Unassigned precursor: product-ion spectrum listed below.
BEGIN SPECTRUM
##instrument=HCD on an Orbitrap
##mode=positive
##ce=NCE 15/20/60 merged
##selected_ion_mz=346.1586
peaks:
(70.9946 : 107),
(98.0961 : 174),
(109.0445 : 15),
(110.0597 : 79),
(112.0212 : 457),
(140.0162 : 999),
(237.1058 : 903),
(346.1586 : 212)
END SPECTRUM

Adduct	[M+H]+
Neutral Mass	345.1511
Precursor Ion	C18H24N3O2S+
Fragments	237.1058 C12H17N2OS+, 140.0162 C6H6NOS+, 112.0212 C5H6NS+, 110.0597 C6H8NO+, 98.0961 C6H12N+
Formula	C18H23N3O2S
Rdbe	9
Groups	amide, pyridine, piperidine, thiazole
Smiles	Cc1nc(C)c(C(=O)N2CCC(COc3ncccc3C)CC2)s1
Name	2-{[1-(2,4-dimethyl-1,3-thiazole-5-carbonyl)piperidin-4-yl]methoxy}-3-methylpyridine
